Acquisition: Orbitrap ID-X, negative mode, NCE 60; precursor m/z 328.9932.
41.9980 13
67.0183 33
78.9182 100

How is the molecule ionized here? [M-H]-
Which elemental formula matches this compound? C15H11BrN2O2
Annotate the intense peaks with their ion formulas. 78.9182 Br-; 67.0183 C4H3O-; 41.9980 CNO-
Which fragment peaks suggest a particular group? 78.9182 = bromide, 41.9980 = cyanate
Structure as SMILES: n1c(C)cc(NC(=O)c2ccco2)c2cc(Br)ccc12
Compound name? N-(6-bromo-2-methylquinolin-4-yl)furan-2-carboxamide
